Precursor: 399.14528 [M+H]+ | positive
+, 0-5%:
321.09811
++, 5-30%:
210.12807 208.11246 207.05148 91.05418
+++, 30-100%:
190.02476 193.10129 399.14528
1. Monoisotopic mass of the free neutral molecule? 398.1379
2. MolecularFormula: C23H18N4O3
3. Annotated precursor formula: C23H19N4O3+
4. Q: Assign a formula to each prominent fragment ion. 210.12807 C15H16N+; 193.10129 C15H13+; 190.02476 C8H4N3O3+
5. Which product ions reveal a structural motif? 91.05418 = benzyl/tropylium
6. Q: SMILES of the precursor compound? O=C(c1cnc2[nH]c(=O)[nH]c(=O)c2c1)N1Cc2ccccc2C(c2ccccc2)C1
7. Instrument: Orbitrap ID-X
8. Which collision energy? NCE 20
